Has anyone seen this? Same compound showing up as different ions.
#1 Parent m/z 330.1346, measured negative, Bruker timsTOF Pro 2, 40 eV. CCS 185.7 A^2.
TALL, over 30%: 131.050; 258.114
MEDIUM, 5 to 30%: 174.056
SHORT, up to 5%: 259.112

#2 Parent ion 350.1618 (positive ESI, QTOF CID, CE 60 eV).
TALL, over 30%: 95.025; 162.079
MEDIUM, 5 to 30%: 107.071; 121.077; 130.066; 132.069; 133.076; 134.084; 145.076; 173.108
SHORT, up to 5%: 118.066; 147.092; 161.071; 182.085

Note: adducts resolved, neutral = 349.1524 from 330.1346 as [M-H-H2O]-, 349.1545 from 350.1618 as [M+H]+.
FORMULA: C19H19N5O2
FRAGMENTS: from the [M-H-H2O]- precursor, 131.050 C9H7O-
NAME: N-(1-{[1-(cyanomethyl)cyclopropyl]methyl}-2-oxo-1,2,3,4-tetrahydroquinolin-6-yl)-1H-pyrazole-4-carboxamide
SMILES: N#CCC1(CN2C(=O)CCc3cc(NC(=O)c4cn[nH]c4)ccc32)CC1
